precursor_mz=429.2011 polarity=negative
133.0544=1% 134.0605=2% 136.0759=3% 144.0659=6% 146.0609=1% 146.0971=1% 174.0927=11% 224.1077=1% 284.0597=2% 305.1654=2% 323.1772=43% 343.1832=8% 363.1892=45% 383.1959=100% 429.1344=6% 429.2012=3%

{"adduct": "[M+HCOO]-", "candidate_formulas": "C22H31ClF2O (-0.7 ppm), C20H27F3N2O2 (+1.1 ppm), C14H29FN4O7 (+2.3 ppm), C18H38ClO2PS (+2.7 ppm), C18H35ClFO3P (+8.5 ppm); 65 CHNOPSFCl formulas within 10 ppm", "formula": "C20H27F3N2O2", "precursor_ion": "C21H28F3N2O4-", "rdbe": "7", "smiles": "O=C(NCC1CC(O)CN1Cc1ccccc1)C1CCCCC1C(F)(F)F", "instrument": "Bruker timsTOF Pro 2", "collision_energy": "20/40/60 eV combined", "ccs": "196.3"}
